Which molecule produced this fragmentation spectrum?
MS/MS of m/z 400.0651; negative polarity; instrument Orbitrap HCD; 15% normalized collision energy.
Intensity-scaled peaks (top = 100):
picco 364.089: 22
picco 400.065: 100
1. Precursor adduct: [M+Cl]-
2. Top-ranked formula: C17H20ClN3O2S
3. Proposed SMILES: O=C(NCC(c1cccs1)N1CCOCC1)Nc1cccc(Cl)c1
